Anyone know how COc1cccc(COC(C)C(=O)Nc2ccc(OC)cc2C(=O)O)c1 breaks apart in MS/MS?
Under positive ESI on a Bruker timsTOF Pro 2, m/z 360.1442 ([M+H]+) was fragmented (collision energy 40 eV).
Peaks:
above 30% of base peak at m/z 121.0656 [C8H9O+].
5-30% at m/z 91.0548 [C7H7+]	216.0665 [C12H10NO3+]	270.1136 [C16H16NO3+].
below 5% at m/z 77.0395 [C6H5+]	204.0669 [C11H10NO3+]	211.0997	227.0942.
